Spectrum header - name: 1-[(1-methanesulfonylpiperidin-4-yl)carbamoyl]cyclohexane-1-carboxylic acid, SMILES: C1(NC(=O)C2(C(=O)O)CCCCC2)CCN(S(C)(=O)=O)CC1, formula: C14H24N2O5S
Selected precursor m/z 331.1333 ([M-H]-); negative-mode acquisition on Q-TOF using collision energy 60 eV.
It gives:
209.166 55 C12H21N2O-,
207.150 11 C12H19N2O-,
180.139 15 C11H18NO-,
177.071 7,
152.108 32 C9H14NO-,
139.114 22,
126.093 100 C7H12NO-,
125.097 78,
93.998 51 CH4NO2S-,
78.986 77 CH3O2S-,
78.974 12 HNO2S-,
63.963 49 O2S-
